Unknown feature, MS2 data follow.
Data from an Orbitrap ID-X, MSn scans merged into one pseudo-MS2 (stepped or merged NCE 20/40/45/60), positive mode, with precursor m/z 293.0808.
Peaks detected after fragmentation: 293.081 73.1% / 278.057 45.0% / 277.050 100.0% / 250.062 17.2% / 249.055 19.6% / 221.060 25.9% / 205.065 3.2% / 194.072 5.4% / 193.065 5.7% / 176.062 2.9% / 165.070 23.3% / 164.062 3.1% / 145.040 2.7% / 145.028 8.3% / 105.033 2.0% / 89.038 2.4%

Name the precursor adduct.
[M+H]+
Monoisotopic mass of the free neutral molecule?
292.0736
Precursor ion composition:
C18H13O4+
Give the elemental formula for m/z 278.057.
C17H10O4+
Neutral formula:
C18H12O4
What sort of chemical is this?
Phenylpropanoids and polyketides / Flavonoids
Groups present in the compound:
methoxy; benzene ring; furan
Structural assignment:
COc1c(-c2ccccc2)oc2c(ccc3occc32)c1=O
What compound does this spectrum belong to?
Karanjin
